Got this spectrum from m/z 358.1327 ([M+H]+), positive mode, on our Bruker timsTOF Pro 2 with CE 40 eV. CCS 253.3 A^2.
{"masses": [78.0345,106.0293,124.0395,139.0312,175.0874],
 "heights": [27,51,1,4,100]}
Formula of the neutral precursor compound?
C19H20ClN3O2
Translate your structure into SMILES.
c1cc(Cl)cc(CNC(=O)C2CCCN2C(=O)c2ccccn2)c1C
